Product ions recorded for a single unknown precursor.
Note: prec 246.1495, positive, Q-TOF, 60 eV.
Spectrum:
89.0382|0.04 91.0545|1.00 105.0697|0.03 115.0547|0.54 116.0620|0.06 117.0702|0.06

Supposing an [M+H]+ ion, M works out to 246.1495 - 1.0073 = 245.1422 Da.
Even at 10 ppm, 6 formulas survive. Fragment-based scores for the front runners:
C8H19N7S -0.2 ppm, 59%
C12H20FNO3 -2.0 ppm, 0%
C15H19NO2 +2.6 ppm, 100%
C10H20ClN5 +6.1 ppm, 0%
C8H16FN7O +8.9 ppm, 98%
Most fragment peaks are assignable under C15H19NO2, so it is kept (+2.6 ppm, RDBE 7).
Proposed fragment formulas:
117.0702 C9H9+, loss of C6H11NO2
116.0620 C9H8+, loss of C6H12NO2
115.0547 C9H7+, loss of C6H13NO2
91.0545 C7H7+, loss of C8H13NO2; benzyl/tropylium
89.0382 C7H5+, loss of C8H15NO2
Portions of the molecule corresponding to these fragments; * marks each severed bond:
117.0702 *CC(C*)c1ccccc1
116.0620 *CC(C*)c1ccccc1
115.0547 *CC(C*)c1ccccc1
91.0545 *C(*)c1ccccc1
Formula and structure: C15H19NO2; O=C(NCC(CO)c1ccccc1)C1CC=CC1
